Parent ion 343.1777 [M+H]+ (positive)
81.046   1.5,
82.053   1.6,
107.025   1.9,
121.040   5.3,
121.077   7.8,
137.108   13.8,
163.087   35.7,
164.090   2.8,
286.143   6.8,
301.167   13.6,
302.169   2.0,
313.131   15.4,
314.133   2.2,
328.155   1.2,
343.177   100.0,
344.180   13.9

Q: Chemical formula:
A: C18H22N4O3
Q: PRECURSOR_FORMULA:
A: C18H23N4O3+
Q: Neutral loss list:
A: C2H2O (ketene) to 301.167
Q: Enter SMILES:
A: COc1cc(NC(=O)c2cnc3n2CCCCC3)ccc1NC(C)=O
Q: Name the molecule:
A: N-(4-acetamido-3-methoxyphenyl)-5H,6H,7H,8H,9H-imidazo[1,2-a]azepine-3-carboxamide
Q: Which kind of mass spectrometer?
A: Bruker timsTOF Pro 2
Q: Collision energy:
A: 20/40/60 eV combined
Q: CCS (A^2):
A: 183.1
